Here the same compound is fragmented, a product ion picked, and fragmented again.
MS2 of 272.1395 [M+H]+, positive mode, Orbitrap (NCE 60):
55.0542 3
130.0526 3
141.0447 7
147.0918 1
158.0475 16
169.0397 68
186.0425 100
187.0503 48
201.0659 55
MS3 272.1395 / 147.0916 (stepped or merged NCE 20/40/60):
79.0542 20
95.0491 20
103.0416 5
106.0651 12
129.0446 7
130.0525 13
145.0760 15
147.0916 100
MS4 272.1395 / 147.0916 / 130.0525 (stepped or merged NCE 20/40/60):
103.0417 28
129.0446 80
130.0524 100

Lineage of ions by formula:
C15H18N3O2+, minus C6H7NO2 gives C9H11N2+, minus CH5 gives C8H6N2+
formula: C15H17N3O2
smiles: COc1ccc2cc(NC(=O)N3CCCC3)ccc2n1
